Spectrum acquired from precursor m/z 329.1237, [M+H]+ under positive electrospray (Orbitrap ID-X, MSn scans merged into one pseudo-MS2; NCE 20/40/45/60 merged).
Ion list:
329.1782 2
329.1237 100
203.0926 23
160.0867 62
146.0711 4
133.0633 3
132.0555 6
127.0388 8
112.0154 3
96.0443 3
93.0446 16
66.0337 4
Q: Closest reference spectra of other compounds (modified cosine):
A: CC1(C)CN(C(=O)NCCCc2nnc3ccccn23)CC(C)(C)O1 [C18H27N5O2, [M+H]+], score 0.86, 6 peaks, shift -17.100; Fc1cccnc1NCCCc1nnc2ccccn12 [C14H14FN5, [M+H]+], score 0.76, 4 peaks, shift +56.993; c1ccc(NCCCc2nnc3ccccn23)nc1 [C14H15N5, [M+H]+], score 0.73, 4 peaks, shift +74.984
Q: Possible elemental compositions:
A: C14H24ClF2O2P (-1.9 ppm), C16H16N4O4 (-2.2 ppm), C13H25FO4S2 (-4.3 ppm), C9H22ClN6O3P (-4.7 ppm); 28 CHNOPSFCl formulas within 5 ppm
Q: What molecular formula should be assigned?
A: C16H16N4O4
Q: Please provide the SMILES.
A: COc1coc(C(=O)NCCCc2nnc3ccccn23)cc1=O
